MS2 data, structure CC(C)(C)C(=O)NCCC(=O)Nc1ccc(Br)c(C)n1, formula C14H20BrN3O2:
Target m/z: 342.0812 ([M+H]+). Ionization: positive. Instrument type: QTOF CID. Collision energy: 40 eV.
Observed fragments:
72.044; 3% <C3H6NO+> | 85.065; 8% <C5H9O+> | 102.092; 5% <C5H12NO+> | 108.068; 2% <C6H8N2+> | 114.092; 15% <C6H12NO+> | 142.950; 2% | 156.103; 12% <C8H14NO2+> | 169.960; 56% <C6H5BrN+> | 186.987; 94% <C6H8BrN2+> | 187.972; 4% | 198.987; 14% <C7H8BrN2+> | 212.965; 2% <C7H6BrN2O+> | 222.987; 100% <C9H8BrN2+> | 240.997; 65% <C9H10BrN2O+>
